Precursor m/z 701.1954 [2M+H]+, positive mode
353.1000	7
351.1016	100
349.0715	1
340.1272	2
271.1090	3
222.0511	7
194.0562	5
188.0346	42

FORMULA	C16H18N2O5S
RDBE	9
SMILES	c12cc(C(=O)N3CCCC(S(C)(=O)=O)C3)ccc1C(=O)N(C)C2=O
INSTRUMENT	Bruker timsTOF Pro 2
COLLISION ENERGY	stepped 20/40/60 eV
CCS	241.3
